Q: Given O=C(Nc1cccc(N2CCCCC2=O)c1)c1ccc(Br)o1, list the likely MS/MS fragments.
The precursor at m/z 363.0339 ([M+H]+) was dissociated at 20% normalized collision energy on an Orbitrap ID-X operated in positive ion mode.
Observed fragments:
```
217.0972 24
283.1077 7
345.0228 7
363.0331 100
```
